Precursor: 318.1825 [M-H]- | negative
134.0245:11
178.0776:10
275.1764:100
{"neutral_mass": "319.1896", "candidate_formulas": "C17H25N3O3 (+0.6 ppm), C15H27F2N3S (+1.3 ppm), C14H26FN3O4 (-3.0 ppm), C15H22FN7 (-7.2 ppm); 16 CHNOPSFCl formulas within 10 ppm", "formula": "C17H25N3O3", "neutral_losses": "CHNO (isocyanic acid) to 275.1764", "smiles": "CC(NC(N)=O)C(=O)Nc1ccc(OCC2CCCCC2)cc1", "name": "2-(carbamoylamino)-N-[4-(cyclohexylmethoxy)phenyl]propanamide", "instrument": "Bruker timsTOF Pro 2", "collision_energy": "20 eV", "ccs": "203.4"}
